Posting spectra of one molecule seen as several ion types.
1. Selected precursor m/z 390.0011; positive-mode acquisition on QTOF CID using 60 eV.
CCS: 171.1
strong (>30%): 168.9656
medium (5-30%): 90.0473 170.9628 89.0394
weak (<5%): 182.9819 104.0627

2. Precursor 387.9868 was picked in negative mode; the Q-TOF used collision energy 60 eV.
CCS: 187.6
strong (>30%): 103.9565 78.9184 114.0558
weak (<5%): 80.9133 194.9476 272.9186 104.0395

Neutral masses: 388.9938 from 390.0011 as [M+H]+; 388.9941 from 387.9868 as [M-H]-.
{"formula": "C14H16BrNO5S", "fragments": "from the [M-H]- precursor, 114.0558 C5H8NO2-; 103.9565 C2O3S-; 78.9184 Br-", "smiles": "O=C(O)C1CCN(C(=O)CS(=O)(=O)Cc2ccc(Br)cc2)C1"}
